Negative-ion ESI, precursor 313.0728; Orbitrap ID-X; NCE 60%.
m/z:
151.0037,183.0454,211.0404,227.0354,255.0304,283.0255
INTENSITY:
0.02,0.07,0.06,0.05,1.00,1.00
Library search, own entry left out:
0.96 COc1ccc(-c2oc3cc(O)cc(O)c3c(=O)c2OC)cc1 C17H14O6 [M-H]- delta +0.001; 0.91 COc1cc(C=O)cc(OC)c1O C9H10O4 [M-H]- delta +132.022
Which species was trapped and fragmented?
[M-H]-
Exact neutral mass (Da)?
314.0790
What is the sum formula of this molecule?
C17H14O6
Key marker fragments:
151.0037 = flavonoid A-ring RDA ion (1,3A-)
Natural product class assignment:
Shikimates and Phenylpropanoids > Flavonoids
Connectivity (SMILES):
COc1cc(O)c2c(=O)c(OC)c(-c3ccc(O)cc3)oc2c1
Known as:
Kumatakenin
Organism(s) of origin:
Glycyrrhiza glabra, Chiliadenus iphionoides and others
